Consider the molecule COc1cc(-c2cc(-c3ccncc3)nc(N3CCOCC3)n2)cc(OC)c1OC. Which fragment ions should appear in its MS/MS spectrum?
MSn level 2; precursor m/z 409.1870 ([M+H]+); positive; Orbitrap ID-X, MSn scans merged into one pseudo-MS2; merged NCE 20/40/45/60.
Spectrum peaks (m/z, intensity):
strong, 30-100%: [319.155,335.150,348.158,363.145,379.140,409.188]
medium, 5-30%: [207.092,222.103,234.103,275.129,289.145,290.153,320.163,347.150,351.145,375.145,393.156]
weak, 0-5%: [263.129,365.161,394.164]
